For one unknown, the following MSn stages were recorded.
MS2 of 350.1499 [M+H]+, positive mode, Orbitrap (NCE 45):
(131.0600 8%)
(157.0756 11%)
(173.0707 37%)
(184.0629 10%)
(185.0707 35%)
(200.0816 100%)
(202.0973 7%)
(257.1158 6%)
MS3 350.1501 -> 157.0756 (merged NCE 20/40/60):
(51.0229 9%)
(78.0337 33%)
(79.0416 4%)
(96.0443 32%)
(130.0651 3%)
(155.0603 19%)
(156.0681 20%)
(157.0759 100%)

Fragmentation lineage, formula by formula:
C20H20N3O3+ -(C10H11NO3)-> C10H9N2+
- Formula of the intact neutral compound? C20H19N3O3
- Proposed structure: CC(Oc1ccccc1)C(=O)N1CCc2nc3ccccn3c(=O)c2C1
